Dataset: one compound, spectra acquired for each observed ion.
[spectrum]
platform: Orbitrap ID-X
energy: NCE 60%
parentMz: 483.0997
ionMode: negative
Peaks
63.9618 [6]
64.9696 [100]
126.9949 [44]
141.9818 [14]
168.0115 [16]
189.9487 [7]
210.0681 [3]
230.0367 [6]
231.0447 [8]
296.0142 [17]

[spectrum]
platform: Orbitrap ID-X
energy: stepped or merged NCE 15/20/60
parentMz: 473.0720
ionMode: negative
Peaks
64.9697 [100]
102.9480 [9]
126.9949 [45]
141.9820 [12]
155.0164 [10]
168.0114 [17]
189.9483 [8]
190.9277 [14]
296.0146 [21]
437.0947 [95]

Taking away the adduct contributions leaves 438.1015 from 483.0997 as [M+HCOO]-; 438.1026 from 473.0720 as [M+Cl]-.
Question: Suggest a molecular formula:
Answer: C20H23ClN2O5S
Question: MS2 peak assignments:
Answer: from the [M+HCOO]- precursor, 296.0142 C13H11ClNO3S-, 210.0681 C11H13ClNO-, 64.9696 HO2S-, 63.9618 O2S-
Question: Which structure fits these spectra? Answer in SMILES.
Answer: O=C(COc1ccc(S(=O)(=O)NCc2ccccc2)cc1Cl)NCC1CCCO1
